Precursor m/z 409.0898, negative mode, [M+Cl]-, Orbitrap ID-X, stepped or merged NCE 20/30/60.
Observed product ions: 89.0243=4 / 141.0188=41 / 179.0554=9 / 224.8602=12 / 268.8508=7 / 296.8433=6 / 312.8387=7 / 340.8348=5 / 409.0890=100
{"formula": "C16H22O10", "smiles": "C=CC1C(OC2OC(CO)C(O)C(O)C2O)OC=C2C(=O)OCCC21O", "name": "Swertiamarin", "main_family": "Gentianaceae"}
